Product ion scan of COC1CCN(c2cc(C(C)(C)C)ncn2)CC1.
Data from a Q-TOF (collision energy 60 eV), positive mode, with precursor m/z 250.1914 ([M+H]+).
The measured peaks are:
ms2 <- data.frame(m_z = c(121.076, 134.073, 148.088, 164.119, 188.119, 202.135, 220.146, 234.161),
  relInt = c(109, 264, 737, 94, 69, 197, 233, 999),
  label = c("C7H9N2+", "C7H8N3+", "C8H10N3+", "C9H14N3+", "C11H14N3+", "C12H16N3+", "C12H18N3O+", "C13H20N3O+"))
Collision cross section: 163.1
